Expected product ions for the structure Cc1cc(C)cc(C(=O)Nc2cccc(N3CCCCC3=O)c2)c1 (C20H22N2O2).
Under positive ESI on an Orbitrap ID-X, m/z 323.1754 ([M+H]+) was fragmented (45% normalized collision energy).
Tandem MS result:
105.0699,6.1%  107.0856,2.6%  123.0804,6.4%  132.0445,7.7%  133.0648,100.0%  146.0965,2.4%  174.0915,8.4%  189.1024,2.2%  217.0974,10.7%  305.1652,72.7%  323.1746,7.0%
